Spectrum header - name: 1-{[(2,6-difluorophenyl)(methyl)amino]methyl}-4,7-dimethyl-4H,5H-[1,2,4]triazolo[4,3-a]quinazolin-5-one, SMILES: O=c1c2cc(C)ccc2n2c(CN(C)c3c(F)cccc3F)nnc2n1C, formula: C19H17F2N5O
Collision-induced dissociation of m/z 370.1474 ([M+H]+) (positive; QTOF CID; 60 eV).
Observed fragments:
  '77.0398': 5.9
  '103.0551': 30.3
  '104.0526': 6.5
  '109.0458': 11.2
  '116.0507': 16.0
  '118.0422': 7.2
  '130.0659': 100.0
  '140.0316': 9.3 [C7H4F2N+]
  '141.0394': 7.9 [C7H5F2N+]
  '144.0462': 17.2
  '144.0815': 9.0
  '156.0633': 59.5 [C8H8F2N+]
  '158.0609': 55.5
  '169.0766': 8.5
  '184.0637': 10.5
  '199.0874': 7.9
